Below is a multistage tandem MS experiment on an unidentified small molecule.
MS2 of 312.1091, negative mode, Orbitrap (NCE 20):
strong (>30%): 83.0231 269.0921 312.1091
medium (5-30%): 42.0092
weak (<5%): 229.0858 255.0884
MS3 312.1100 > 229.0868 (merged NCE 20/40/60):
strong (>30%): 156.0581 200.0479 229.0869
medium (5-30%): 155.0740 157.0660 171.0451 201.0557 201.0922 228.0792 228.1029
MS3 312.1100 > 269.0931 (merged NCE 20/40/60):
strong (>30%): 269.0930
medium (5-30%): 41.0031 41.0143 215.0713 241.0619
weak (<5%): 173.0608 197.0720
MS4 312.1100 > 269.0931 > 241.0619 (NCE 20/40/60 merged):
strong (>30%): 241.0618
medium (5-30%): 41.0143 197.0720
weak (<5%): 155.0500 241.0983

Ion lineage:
C15H14N5O3- -(CHN5)-> C14H13O3-
Question: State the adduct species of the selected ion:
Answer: [M-H]-
Question: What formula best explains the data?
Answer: C15H15N5O3
Question: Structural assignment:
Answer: CCOC(=O)c1ccc(-c2ccc(CNc3nn[nH]n3)o2)cc1
